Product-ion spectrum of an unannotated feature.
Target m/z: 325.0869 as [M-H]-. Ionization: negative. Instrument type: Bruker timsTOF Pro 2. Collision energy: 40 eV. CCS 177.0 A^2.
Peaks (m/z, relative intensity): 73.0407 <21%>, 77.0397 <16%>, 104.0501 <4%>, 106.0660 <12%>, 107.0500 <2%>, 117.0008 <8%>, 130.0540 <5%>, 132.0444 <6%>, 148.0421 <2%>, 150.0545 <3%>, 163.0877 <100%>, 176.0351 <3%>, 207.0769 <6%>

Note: [M-H]- assumed; M = 325.0869 + 1.0073 = 326.0942 Da.
Formula: C14H18N2O5S, +1.6 ppm, RDBE 7 (one of 75 candidates at 10 ppm).
Assigned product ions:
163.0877 C9H11N2O-, loss of C5H6O4S
117.0008 C4H5O2S-, loss of C10H12N2O3
106.0660 C7H8N-, loss of C7H9NO5S
77.0397 C6H5-, loss of C8H12N2O5S
73.0407 C2H5N2O-, loss of C12H12O4S
Rough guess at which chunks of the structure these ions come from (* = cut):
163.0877 *c1cccc(CNC(=O)N(*)C)c1
117.0008 *C1CCS(=O)(=O)C1
106.0660 *NCc1cccc(*)c1
77.0397 *c1cccc(*)c1
Final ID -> CN(C(=O)NCc1cccc(C(=O)O)c1)C1CCS(=O)(=O)C1 | C14H18N2O5S
